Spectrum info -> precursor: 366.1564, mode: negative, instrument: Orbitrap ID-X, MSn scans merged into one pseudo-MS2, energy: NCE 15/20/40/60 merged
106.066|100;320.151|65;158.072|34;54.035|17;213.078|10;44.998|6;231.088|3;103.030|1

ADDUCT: [M+HCOO]-
FORMULA: C18H19N5O
NEUTRAL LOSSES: CH2O2 (formic acid from the adduct) to 320.151
SMILES: Cc1ccccc1NC(=O)NCc1cc(-c2ccncc2)nn1C
